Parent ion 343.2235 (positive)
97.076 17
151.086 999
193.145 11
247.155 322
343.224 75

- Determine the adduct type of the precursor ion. [M+H]+
- Candidate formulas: C23H28F2 (+0.9 ppm), C18H26N6O (-1.7 ppm), C12H31ClN6O3 (+4.7 ppm); 12 CHNOPSFCl formulas within 5 ppm
- Which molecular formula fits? C18H26N6O
- Ion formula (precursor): C18H27N6O+
- Structure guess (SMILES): Cc1cc(C)n(CCC(=O)N2CCCC(c3n[nH]c(C4CC4)n3)C2)n1
- Name: 1-[3-(5-CYCLOPROPYL-4H-1,2,4-TRIAZOL-3-YL)PIPERIDIN-1-YL]-3-(3,5-DIMETHYL-1H-PYRAZOL-1-YL)PROPAN-1-ONE
- Instrument: Orbitrap ID-X
- CE: NCE 20%
